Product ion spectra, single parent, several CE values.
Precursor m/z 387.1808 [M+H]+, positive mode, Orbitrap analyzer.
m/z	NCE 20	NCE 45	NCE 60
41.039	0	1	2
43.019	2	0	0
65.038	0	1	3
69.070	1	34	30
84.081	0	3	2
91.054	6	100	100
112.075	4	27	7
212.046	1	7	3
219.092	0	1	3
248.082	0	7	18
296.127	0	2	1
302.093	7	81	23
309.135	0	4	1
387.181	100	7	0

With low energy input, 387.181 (C23H23N4O2+) is the prominent product ion; with high energy input, 91.054 (C7H7+) is.
1. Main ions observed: 302.093 C18H12N3O2+; 112.075 C6H10NO+; 91.054 C7H7+; 69.070 C5H9+
2. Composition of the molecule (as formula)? C23H22N4O2
3. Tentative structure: c1(=O)c2ccnn2c2ccc(C(=O)N3CCCCC3)cc2n1Cc1ccccc1
4. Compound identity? 5-BENZYL-7-(PIPERIDINE-1-CARBONYL)-4H,5H-PYRAZOLO[1,5-A]QUINOXALIN-4-ONE
